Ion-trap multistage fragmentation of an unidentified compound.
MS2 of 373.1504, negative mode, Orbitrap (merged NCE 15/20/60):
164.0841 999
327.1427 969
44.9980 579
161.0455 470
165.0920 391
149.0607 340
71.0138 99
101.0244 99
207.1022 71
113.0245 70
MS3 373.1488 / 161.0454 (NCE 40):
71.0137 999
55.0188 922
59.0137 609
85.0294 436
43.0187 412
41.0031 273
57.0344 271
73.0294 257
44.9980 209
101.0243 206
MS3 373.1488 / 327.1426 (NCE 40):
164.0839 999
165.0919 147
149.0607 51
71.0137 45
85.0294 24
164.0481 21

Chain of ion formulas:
C17H25O9-, minus C11H16O4 gives C6H9O5-
C17H25O9-, minus CH2O2 gives C16H23O7-
- What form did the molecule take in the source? [M+HCOO]-
- Elemental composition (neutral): C16H24O7
- Assigned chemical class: Organooxygen compounds / Carbohydrates and carbohydrate conjugates
- Assigned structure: Cc1cc(O)c(C(C)C)cc1OC1OC(CO)C(O)C(O)C1O
- Identify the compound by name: Zataroside B
- Family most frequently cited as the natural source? Lamiaceae
